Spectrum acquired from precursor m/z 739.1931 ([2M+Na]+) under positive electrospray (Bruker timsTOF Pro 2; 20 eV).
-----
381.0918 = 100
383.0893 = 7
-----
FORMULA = C16H15FN6OS
